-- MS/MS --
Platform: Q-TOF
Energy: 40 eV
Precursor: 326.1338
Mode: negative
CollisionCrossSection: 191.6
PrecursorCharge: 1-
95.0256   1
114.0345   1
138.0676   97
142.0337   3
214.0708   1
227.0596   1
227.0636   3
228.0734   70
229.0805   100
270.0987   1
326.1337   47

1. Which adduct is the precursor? [M-H]-
2. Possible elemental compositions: C18H21N3OS (+1.7 ppm), C12H23F2N3O3S (-5.3 ppm), C13H21F4N3S (+5.6 ppm), C10H20ClF2N7O (+7.6 ppm), C7H18F5N7O2 (-9.6 ppm); 41 CHNOPSFCl formulas within 10 ppm
3. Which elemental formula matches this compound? C18H21N3OS
4. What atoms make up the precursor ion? C18H20N3OS-
5. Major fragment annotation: 229.0805 C13H13N2S-, 228.0734 C13H12N2S-, 227.0636 C13H11N2S-
6. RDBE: 10
7. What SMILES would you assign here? O=C(Nc1nc(-c2ccc3c(c2)CCCC3)cs1)C1CCNC1
